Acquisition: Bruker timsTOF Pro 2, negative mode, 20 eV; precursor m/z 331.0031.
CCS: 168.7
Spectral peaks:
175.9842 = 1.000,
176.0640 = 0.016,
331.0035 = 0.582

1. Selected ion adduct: [M-H]-
2. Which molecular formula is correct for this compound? C12H10F2N2O3S2
3. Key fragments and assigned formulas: 175.9842 C5H6NO2S2-
4. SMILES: Cc1cc(S(N)(=O)=O)sc1C(=O)Nc1ccc(F)c(F)c1
